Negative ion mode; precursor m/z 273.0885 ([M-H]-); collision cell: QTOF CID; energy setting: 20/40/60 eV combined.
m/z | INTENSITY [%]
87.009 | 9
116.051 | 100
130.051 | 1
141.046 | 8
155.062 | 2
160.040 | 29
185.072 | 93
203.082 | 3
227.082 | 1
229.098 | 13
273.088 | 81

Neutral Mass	274.0954
Precursor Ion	C14H13N2O4-
Neutral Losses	CO2 (carbon dioxide) to 229.098
Formula	C14H14N2O4
Smiles	c1cccc2cc(C(=O)N3CCOC(C(=O)O)C3)[nH]c12
